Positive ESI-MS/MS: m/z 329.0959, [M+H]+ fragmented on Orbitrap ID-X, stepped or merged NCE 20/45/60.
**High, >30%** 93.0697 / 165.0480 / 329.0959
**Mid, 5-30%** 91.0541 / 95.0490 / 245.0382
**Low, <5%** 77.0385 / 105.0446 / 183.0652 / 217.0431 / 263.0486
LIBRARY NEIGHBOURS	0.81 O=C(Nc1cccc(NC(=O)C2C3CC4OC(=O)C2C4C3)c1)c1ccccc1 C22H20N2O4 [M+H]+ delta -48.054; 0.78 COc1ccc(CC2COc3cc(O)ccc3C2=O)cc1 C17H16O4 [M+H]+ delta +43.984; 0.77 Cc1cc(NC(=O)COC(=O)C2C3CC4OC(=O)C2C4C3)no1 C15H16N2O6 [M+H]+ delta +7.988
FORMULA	C17H16N2O3S
RDBE	11
SMILES	Cc1ccc2nc(NC(=O)C3C4CC5OC(=O)C3C5C4)sc2c1
